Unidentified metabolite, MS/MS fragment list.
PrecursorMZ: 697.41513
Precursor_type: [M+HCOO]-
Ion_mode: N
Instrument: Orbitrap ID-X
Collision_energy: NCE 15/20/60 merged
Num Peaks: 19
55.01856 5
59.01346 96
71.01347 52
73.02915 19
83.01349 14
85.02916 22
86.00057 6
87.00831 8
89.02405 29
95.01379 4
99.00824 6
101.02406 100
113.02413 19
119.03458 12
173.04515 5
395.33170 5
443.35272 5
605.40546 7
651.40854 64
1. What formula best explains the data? C36H60O10
2. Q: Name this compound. Fumihopaside A
3. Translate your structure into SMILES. CC(O)(C(=O)O)C1CCC2(C)C1CCC1(C)C2CCC2C3(C)CCC(O)C(C)(COC4OC(CO)C(O)C(O)C4O)C3CCC21C
